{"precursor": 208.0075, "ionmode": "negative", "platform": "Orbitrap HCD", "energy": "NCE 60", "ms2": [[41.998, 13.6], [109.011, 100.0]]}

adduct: [M-H]-
neutral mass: 209.0147
candidate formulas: C9H7NO3S (+0.5 ppm), C7HF2N5O (-0.7 ppm), C7H9F2NS2 (+1.6 ppm), C9H5ClFN3 (-4.0 ppm), C6H8FNO4S (-4.9 ppm)
formula: C9H7NO3S
precursor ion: C9H6NO3S-
groups: carboxylic acid; benzene ring
smiles: c12ccccc1c(=O)n(CC(=O)O)s2
